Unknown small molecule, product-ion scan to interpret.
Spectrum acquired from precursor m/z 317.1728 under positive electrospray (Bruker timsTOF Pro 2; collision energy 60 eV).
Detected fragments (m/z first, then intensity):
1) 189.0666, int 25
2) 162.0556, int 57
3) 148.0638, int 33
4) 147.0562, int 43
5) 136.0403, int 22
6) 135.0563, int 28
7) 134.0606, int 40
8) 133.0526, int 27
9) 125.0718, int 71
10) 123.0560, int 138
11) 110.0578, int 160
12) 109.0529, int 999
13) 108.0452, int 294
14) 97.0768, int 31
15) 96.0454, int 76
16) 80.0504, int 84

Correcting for [M+H]+, the parent compound comes out at 317.1728 - 1.0073 = 316.1655 Da.
Exam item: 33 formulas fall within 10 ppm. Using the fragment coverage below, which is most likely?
C12H21FN6O3 -1.2 ppm, 100%
C15H20N6O2 +2.4 ppm, 100%
C13H25N4O3P -2.9 ppm, 96%
C12H24N6O2S -8.3 ppm, 94%
Result: C15H20N6O2 (+2.4 ppm, RDBE 9). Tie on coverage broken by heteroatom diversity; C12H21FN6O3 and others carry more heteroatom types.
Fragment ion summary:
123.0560 C6H7N2O+, loss of C9H14N4O
109.0529 C4H5N4+, loss of C11H16N2O2
108.0452 C6H6NO+, loss of C9H15N5O
96.0454 C5H6NO+, loss of C10H15N5O
80.0504 C5H6N+, loss of C10H15N5O2
Structure: Cc1c(C(=O)NCc2cc(OC3CCNC3)ccn2)nnn1C (C15H20N6O2).
